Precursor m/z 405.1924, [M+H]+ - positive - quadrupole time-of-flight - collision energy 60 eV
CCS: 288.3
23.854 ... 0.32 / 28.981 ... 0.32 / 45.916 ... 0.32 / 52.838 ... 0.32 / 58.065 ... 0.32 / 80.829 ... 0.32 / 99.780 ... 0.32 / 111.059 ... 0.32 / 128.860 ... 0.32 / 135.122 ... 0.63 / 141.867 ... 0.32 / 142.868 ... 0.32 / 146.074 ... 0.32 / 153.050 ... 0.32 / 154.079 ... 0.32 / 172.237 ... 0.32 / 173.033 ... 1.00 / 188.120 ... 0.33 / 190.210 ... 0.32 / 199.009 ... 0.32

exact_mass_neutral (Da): 404.1848
Possible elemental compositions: C23H24N4O3 (+0.7 ppm), C12H26F2N6O7 (+5.0 ppm), C13H22F6N8 (-5.0 ppm), C12H32N6O5S2 (-6.0 ppm); 119 CHNOPSFCl formulas within 10 ppm
Molecular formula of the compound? C23H24N4O3
Inferred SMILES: CC1CC(C)CN(C(=O)c2ccccc2NC(=O)c2n[nH]c3ccccc3c2=O)C1
